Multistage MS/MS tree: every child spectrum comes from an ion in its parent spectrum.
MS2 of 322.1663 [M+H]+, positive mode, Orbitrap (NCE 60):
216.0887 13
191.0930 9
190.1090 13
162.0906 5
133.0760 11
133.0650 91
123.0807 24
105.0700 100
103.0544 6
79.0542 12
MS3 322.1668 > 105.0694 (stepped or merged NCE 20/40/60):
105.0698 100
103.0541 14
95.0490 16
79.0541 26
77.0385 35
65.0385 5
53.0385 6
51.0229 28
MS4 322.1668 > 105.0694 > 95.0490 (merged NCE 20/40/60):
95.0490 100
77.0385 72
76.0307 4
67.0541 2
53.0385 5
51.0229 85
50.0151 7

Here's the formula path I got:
C18H20N5O+ -(C10H11N5O)-> C8H9+
Formula: C18H19N5O
Smiles: Cc1ccc(C)c(C(=O)Nc2cnc(-n3nc(C)cc3C)nc2)c1
